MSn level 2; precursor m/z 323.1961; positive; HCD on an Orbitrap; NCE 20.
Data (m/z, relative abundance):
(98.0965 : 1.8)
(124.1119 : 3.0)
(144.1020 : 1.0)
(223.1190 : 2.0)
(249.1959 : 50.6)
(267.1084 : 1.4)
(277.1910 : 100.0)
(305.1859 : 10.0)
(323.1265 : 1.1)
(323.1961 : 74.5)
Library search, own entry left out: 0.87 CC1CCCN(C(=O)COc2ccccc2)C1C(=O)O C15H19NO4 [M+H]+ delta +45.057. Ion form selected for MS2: [M+H]+. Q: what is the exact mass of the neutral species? 322.1893. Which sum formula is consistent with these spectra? C17H26N2O4. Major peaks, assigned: 305.1859 C17H25N2O3+, 277.1910 C16H25N2O2+, 249.1959 C15H25N2O+, 124.1119 C8H14N+. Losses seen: H2O (water) to 305.1859, CH2O2 (formic acid (or H2O + CO)) to 277.1910. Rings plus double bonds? 6. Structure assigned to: Perindoprilat Lactam A. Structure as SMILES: CCCC(C(=O)O)N1C(=O)C2CC3CCCCC3N2C(=O)C1C.
